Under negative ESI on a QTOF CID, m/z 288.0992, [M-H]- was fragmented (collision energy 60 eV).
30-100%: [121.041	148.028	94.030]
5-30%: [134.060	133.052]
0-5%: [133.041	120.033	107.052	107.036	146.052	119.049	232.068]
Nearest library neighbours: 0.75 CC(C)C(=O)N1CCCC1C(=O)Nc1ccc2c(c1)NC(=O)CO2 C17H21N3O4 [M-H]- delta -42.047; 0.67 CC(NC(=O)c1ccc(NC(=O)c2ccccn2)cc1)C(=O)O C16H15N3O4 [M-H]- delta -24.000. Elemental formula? C14H15N3O4. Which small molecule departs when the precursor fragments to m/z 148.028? C7H10NO2. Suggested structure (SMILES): CC1Oc2ccc(NC(=O)C3CCC(=O)N3)cc2NC1=O.
